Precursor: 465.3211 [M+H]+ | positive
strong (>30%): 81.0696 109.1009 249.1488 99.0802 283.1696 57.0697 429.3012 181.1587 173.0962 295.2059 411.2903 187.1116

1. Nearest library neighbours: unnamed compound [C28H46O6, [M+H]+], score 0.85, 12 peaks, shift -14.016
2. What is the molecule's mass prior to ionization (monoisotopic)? 464.3138
3. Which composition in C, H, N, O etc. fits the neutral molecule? C27H44O6
4. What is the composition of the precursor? C27H45O6+
5. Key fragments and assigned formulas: 283.1696 C19H23O2+; 249.1488 C15H21O3+; 109.1009 C8H13+; 99.0802 C6H11O+; 81.0696 C6H9+
6. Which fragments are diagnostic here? 57.0697 = butyl cation
7. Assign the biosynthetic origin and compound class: Terpenoids; Steroids; Ecdysteroids
8. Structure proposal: CC(C)CCC(O)C(C)(O)C1CCC2(O)C3=CC(=O)C4CC(O)C(O)CC4(C)C3CCC12C
9. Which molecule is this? Ponasterone A
10. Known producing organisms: Taxus cuspidata, Taxus brevifolia and others
11. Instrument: Orbitrap ID-X
12. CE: NCE 30
